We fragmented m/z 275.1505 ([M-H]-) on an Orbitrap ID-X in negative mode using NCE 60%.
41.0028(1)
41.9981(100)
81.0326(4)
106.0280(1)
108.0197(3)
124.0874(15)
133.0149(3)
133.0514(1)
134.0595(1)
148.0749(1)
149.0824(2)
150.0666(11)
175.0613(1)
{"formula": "C14H20N4O2", "fragments": "150.0666 C7H8N3O-; 124.0874 C6H10N3-; 108.0197 C4H2N3O-; 81.0326 C3H3N3-; 41.9981 CNO-", "rdbe": "7", "smiles": "CC(C)c1[nH]nc(C(N)=O)c1NC(=O)CCCC#CC"}
